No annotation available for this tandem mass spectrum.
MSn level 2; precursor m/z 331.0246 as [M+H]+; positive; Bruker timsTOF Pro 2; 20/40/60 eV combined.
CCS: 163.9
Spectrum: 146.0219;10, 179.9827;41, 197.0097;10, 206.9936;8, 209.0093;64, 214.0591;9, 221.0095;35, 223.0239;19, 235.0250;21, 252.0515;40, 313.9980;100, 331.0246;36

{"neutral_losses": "H3N (ammonia) to 313.9980", "formula": "C9H10ClF3N4O2S", "smiles": "NS(=O)(=O)NC1CN(c2ncc(C(F)(F)F)cc2Cl)C1"}
